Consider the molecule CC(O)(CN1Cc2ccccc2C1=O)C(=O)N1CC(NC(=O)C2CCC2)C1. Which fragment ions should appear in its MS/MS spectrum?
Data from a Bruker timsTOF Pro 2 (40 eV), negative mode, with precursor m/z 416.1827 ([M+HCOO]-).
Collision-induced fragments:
+++ (over 30%): m/z 98.0615	144.0454	188.0717
++ (5 to 30%): m/z 124.0768	131.0379	140.0716	146.0608	151.0879	153.1033	216.0655	223.1086	370.1796
+ (up to 5%): m/z 124.0398	132.0466	133.0775
Ion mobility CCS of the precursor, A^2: 204.3
